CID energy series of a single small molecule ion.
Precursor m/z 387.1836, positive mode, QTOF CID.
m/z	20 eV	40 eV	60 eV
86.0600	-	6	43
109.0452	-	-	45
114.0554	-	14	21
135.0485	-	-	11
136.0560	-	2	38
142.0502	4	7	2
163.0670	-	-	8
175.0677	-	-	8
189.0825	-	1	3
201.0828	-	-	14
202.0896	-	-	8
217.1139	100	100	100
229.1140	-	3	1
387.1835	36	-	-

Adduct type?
[M+H]+
MS2 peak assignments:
217.1139 C13H14FN2+, 201.0828 C12H10FN2+, 114.0554 C5H8NO2+, 109.0452 C7H6F+, 86.0600 C4H8NO+
Suggest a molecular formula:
C20H23FN4O3
In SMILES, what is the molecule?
CC1(C)CN(C(=O)CN2CCOCC2=O)C1c1nccn1-c1cccc(F)c1
